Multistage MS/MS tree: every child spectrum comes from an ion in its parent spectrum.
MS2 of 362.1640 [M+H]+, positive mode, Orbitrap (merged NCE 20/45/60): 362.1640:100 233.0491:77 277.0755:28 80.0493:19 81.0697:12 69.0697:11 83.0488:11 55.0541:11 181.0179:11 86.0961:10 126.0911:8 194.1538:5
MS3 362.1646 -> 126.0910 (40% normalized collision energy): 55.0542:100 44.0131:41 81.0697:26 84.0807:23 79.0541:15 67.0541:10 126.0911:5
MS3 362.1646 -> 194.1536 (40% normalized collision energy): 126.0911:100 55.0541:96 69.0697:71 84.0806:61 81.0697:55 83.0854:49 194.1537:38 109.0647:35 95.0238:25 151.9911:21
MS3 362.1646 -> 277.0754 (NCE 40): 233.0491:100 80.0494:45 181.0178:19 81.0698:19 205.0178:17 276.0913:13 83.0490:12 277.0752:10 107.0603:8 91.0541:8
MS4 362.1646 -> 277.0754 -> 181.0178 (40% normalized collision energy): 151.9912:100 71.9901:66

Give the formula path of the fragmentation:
C17H24N5O2S+ -(C10H12N4OS)-> C7H12NO+
C17H24N5O2S+ -(C5H4N4OS)-> C12H20NO+
C17H24N5O2S+ -(C5H11N)-> C12H13N4O2S+ -(C6H8O)-> C6H5N4OS+
Q: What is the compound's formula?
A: C17H23N5O2S
Q: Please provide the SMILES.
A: O=C(CC1CCN(c2nnc(-c3ccon3)s2)CC1)NC1CCCC1
Q: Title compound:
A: N-cyclopentyl-2-{1-[5-(1,2-oxazol-3-yl)-1,3,4-thiadiazol-2-yl]piperidin-4-yl}acetamide
